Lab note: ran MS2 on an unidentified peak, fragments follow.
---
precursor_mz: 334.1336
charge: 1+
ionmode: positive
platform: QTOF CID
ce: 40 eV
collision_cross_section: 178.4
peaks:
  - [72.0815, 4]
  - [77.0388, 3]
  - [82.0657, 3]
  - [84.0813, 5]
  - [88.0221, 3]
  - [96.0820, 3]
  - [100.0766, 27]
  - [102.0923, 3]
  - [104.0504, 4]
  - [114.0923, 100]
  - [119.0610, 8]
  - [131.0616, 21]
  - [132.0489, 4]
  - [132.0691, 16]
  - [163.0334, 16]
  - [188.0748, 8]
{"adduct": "[M+H]+", "formula": "C15H19N5O2S", "smiles": "CC1CN(C(=O)CSCc2nnnn2-c2ccccc2)CCO1"}
